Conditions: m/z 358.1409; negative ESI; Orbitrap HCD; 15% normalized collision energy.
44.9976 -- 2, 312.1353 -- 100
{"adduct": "[M+HCOO]-", "formula": "C17H19N3O3", "fragments": "312.1353 C17H18N3O3-", "neutral_losses": "CH2O2 (formic acid from the adduct) to 312.1353", "smiles": "COc1cccc(C(=O)NCCCNC(=O)c2ccncc2)c1"}
